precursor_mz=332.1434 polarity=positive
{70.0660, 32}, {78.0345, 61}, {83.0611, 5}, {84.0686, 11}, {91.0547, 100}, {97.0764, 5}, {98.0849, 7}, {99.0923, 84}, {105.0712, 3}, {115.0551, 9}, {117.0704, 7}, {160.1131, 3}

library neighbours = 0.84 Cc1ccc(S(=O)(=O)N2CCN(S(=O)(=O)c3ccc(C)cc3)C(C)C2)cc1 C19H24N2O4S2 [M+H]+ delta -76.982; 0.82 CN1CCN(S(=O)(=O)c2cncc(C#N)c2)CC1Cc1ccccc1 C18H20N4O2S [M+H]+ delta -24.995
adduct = [M+H]+
neutral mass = 331.1354
formula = C17H21N3O2S
fragments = 117.0704 C9H9+; 115.0551 C9H7+; 99.0923 C5H11N2+; 98.0849 C5H10N2+; 91.0547 C7H7+; 84.0686 C4H8N2+; 78.0345 C5H4N+; 70.0660 C4H8N+
smiles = c1(CC2CN(C)CCN2S(=O)(=O)c2cccnc2)ccccc1
name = 2-benzyl-4-methyl-1-(pyridine-3-sulfonyl)piperazine
instrument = Bruker timsTOF Pro 2
collision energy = 60 eV
ccs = 174.4
